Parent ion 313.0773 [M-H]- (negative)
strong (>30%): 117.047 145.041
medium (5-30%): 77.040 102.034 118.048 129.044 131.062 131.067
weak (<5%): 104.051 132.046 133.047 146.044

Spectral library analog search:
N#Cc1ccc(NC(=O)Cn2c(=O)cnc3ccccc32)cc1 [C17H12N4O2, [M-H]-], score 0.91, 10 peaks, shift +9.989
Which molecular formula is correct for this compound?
C15H14N4O2S
Annotated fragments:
145.041 C8H5N2O-, 131.062 C8H7N2-, 117.047 C7H5N2-
Predicted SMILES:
Cc1csc(CNC(=O)Cn2c(=O)cnc3ccccc32)n1
Instrument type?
Bruker timsTOF Pro 2
Which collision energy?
60 eV
CCS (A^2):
172.9
